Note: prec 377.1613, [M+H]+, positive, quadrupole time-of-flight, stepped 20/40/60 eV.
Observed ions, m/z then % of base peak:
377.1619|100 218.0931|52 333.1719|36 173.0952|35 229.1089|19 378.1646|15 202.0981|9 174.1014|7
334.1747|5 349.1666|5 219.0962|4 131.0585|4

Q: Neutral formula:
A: C21H20N4O3
Q: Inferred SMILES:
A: c1cccc2c1CN(C(=O)c1ccc(-n3nc(C)nc3C)cc1)C(C(=O)O)C2
